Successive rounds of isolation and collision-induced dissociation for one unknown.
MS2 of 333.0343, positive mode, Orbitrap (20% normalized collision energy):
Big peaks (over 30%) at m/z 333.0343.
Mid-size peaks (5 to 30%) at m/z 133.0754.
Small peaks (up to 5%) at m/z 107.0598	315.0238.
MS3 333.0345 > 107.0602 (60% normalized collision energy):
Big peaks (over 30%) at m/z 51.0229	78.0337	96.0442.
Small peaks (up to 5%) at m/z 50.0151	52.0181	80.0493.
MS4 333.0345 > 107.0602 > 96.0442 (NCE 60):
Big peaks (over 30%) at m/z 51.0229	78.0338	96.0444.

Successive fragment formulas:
C14H14BrN4O+ -(C8H7BrN2O)-> C6H7N2+
- Identify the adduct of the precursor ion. [M+H]+
- Write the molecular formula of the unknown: C14H13BrN4O
- Identify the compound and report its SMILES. O=C(NC1CN(c2ccccn2)C1)c1cncc(Br)c1
